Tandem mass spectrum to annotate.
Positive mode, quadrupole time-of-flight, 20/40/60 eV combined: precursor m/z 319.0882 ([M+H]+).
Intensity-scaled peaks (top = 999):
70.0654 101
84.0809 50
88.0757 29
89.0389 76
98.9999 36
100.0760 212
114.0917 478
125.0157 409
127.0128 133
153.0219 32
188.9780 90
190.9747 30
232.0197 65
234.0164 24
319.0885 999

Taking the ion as [M+H]+, the neutral mass is 319.0882 - 1.0073 = 318.0809 Da.
Mass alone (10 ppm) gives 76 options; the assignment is C13H19ClN2O3S, error +1.4 ppm, RDBE 5.
With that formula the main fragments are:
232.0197 C9H11ClNO2S+, loss of morpholine (C4H9NO)
188.9780 C7H6ClO2S+, loss of C6H14N2O
125.0157 C7H6Cl+, loss of C6H14N2O3S; chlorobenzyl
114.0917 C6H12NO+, loss of C7H8ClNO2S
100.0760 C5H10NO+, loss of C8H10ClNO2S; methylene-morpholinium
89.0389 C7H5+, loss of C6H15ClN2O3S
70.0654 C4H8N+, loss of C9H12ClNO3S
Pretty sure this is 4-chloro-3-methyl-N-[2-(morpholin-4-yl)ethyl]benzene-1-sulfonamide, C13H19ClN2O3S, SMILES c1(Cl)ccc(S(=O)(=O)NCCN2CCOCC2)cc1C.
